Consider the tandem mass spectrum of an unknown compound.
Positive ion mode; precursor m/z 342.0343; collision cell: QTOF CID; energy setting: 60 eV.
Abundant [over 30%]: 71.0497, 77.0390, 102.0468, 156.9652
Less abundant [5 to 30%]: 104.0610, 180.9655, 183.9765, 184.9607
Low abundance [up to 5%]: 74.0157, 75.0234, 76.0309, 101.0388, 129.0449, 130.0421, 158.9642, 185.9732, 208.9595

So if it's [M+H]+, the molecule itself is 342.0343 - 1.0073 = 341.0270 Da.
The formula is C14H16BrNO4 (+2.2 ppm, RDBE 7).
Product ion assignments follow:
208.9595 C9H6BrO+, loss of C5H11NO3
183.9765 C7H7BrN+, loss of C7H10O4
180.9655 C8H6Br+, loss of C6H11NO4
156.9652 C6H6Br+, loss of C8H11NO4
130.0421 C9H6O+, loss of C5H11BrNO3
104.0610 C8H8+, loss of C6H9BrNO4
102.0468 C8H6+, loss of C6H11BrNO4
77.0390 C6H5+, loss of C8H12BrNO4; phenyl
71.0497 C4H7O+, loss of C10H10BrNO3
Which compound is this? 3-(3-bromophenyl)-3-[(oxolan-2-yl)formamido]propanoic acid, C14H16BrNO4, SMILES c1(C(CC(=O)O)NC(=O)C2CCCO2)cccc(Br)c1.
